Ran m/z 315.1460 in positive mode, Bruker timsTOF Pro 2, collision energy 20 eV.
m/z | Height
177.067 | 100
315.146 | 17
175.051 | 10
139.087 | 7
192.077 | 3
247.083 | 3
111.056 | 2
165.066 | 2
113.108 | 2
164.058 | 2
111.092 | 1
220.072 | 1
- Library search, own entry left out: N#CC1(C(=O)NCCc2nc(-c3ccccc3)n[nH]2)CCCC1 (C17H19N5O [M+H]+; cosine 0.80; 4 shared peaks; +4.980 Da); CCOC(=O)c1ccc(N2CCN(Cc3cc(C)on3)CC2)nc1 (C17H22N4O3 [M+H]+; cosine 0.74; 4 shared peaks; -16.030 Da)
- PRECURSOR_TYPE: [M+H]+
- Molecular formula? C16H18N4O3
- Candidate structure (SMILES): Cn1c(=O)oc2ccc(NCc3nc(C4CCCC4)no3)cc21
